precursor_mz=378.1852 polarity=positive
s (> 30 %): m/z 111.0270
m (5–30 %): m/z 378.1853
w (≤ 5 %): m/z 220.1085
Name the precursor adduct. [M+H]+
State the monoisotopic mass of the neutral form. 377.1773
Formula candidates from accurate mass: C19H25ClFN5 (-0.9 ppm), C19H27N3O3S (+1.6 ppm), C11H23N9O6 (+2.1 ppm), C17H26F3N3OS (+8.1 ppm); 70 CHNOPSFCl formulas within 10 ppm
Determine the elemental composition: C19H27N3O3S
Formula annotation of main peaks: 111.0270 C6H7S+
Report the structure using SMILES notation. CCOC1(c2nc(C3CCCO3)no2)CCN(Cc2sccc2C)CC1
Compound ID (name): 4-ethoxy-1-[(3-methylthiophen-2-yl)methyl]-4-{3-[(2R)-oxolan-2-yl]-1,2,4-oxadiazol-5-yl}piperidine
Instrument: Bruker timsTOF Pro 2
CE: 20 eV
Collision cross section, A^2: 192.7
